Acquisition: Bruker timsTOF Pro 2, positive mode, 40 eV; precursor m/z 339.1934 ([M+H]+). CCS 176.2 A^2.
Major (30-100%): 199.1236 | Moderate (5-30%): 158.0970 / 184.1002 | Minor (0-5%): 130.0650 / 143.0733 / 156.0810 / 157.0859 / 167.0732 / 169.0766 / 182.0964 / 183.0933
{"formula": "C18H22N6O", "rdbe": "11", "groups": "amide, benzene ring, pyrazole", "smiles": "Cc1ccccc1-n1nc(C)c(CN(C)C(=O)Cn2cncn2)c1C", "name": "N-{[3,5-dimethyl-1-(2-methylphenyl)-1H-pyrazol-4-yl]methyl}-N-methyl-2-(1H-1,2,4-triazol-1-yl)acetamide"}
